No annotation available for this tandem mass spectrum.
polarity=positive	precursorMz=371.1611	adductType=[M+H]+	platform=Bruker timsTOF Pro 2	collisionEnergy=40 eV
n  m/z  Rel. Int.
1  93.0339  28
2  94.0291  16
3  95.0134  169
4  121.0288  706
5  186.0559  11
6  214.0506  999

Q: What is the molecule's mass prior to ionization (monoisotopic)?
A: 370.1529
Q: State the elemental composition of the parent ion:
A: C20H23N2O5+
Q: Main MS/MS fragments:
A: 214.0506 C12H8NO3+; 121.0288 C7H5O2+; 95.0134 C5H3O2+
Q: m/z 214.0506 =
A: C12H8NO3+
Q: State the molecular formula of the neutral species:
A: C20H22N2O5
Q: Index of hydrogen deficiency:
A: 11
Q: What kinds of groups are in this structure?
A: ester; amide; benzene ring; piperidine; furan
Q: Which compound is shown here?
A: ethyl 1-[4-(furan-2-amido)benzoyl]piperidine-3-carboxylate
Q: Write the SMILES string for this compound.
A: C(=O)(c1ccc(NC(=O)c2ccco2)cc1)N1CCCC(C(=O)OCC)C1
